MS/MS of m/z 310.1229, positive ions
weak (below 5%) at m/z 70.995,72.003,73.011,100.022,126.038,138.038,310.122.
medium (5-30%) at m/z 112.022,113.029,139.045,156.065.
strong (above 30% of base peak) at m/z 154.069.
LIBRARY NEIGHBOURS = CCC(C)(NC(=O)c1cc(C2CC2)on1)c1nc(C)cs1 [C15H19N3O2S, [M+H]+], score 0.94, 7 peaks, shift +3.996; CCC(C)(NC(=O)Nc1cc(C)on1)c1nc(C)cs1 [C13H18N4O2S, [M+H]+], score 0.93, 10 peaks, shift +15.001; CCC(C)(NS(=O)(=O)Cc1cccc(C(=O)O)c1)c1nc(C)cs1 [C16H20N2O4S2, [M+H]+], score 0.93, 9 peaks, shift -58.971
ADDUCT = [M+H]+
CANDIDATE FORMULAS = C14H19N3O3S (+2.9 ppm), C12H16FN7S (-5.1 ppm), C7H19F3N5O3P (-6.9 ppm), C9H19F4N3O2S (+7.2 ppm); 37 CHNOPSFCl formulas within 10 ppm
FORMULA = C14H19N3O3S
SMILES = CCOc1cc(C(=O)NC(C)(CC)c2nc(C)cs2)on1
INSTRUMENT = Bruker timsTOF Pro 2
COLLISION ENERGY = 20/40/60 eV combined
CCS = 175.3
